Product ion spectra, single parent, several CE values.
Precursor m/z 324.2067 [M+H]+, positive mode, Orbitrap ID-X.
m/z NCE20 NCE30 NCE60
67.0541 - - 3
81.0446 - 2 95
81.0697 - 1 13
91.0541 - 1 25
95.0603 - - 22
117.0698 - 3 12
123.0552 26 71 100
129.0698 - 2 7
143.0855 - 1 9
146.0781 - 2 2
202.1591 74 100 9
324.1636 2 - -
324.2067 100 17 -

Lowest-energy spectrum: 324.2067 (C20H26N3O+) on top. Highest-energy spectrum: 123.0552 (C6H7N2O+) on top.
Dominant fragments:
202.1591 C14H20N+, 123.0552 C6H7N2O+, 117.0698 C9H9+, 95.0603 C5H7N2+, 91.0541 C7H7+, 81.0697 C6H9+, 81.0446 C4H5N2+
What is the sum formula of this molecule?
C20H25N3O
SMILES:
O=C(CCc1ncc[nH]1)N1C2CCC1CC(Cc1ccccc1)C2
